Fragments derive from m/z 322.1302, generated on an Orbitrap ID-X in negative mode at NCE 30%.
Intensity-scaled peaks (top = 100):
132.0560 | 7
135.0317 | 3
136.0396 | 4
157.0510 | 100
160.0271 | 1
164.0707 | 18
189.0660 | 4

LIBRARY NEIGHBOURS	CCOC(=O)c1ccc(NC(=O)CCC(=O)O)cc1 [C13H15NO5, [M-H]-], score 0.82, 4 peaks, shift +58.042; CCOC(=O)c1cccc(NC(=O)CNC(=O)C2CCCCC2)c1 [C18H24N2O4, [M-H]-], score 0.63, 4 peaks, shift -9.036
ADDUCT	[M-H]-
FORMULA	C17H17N5O2
GROUPS	phenol; guanidine; benzene ring; imidazole
SMILES	CCOc1cc(C2N=C(N)Nc3nc4ccccc4n32)ccc1O
